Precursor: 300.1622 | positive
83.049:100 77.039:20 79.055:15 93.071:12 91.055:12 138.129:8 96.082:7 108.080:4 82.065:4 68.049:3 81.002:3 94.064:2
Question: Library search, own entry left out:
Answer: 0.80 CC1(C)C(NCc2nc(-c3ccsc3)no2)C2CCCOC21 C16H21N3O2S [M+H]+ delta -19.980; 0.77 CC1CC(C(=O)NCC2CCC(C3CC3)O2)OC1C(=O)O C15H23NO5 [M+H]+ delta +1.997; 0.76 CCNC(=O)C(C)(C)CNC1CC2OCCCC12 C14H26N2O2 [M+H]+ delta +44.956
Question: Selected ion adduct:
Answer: [M+H]+
Question: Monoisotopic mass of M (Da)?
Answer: 299.1555
Question: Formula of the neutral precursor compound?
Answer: C15H25NO3S
Question: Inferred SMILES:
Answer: C(C)(C(C)C(=O)N1CC(C2CC2)C1C1CC1)S(C)(=O)=O
Question: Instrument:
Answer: Bruker timsTOF Pro 2
Question: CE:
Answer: 40 eV
Question: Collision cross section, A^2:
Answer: 168.1
